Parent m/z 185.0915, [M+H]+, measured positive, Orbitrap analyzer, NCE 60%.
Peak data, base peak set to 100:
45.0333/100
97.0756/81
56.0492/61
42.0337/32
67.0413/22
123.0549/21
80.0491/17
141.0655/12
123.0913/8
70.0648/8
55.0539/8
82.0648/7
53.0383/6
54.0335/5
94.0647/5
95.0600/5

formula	C8H12N2O3
groups	carboxylic acid, alcohol, pyrazole
smiles	C(=O)(O)c1c(C)nn(CCO)c1C
